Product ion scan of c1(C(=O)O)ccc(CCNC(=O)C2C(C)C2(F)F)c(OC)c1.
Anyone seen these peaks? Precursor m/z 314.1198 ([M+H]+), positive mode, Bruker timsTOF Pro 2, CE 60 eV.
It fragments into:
**Dominant [>30%]** 77.0390	103.0546	79.0547	105.0702	91.0544
**Intermediate [5-30%]** 118.0417	71.0297	90.0465	133.0650	131.0496	119.0489	164.0475	120.0568	161.0600
**Minor [<5%]** 89.0390	65.0203
Ion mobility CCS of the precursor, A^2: 171.8
